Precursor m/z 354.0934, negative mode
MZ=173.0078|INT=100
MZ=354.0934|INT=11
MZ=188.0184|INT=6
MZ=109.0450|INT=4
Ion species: [M-H]-
Best-fit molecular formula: C15H18FN3O4S
What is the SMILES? Cc1cc(F)cc(S(=O)(=O)NC(C(=O)O)c2c(C)nn(C)c2C)c1
Chemical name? 2-(3-fluoro-5-methylbenzenesulfonamido)-2-(1,3,5-trimethyl-1H-pyrazol-4-yl)acetic acid
MS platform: Bruker timsTOF Pro 2
Which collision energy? 20 eV
Collision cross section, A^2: 251.4
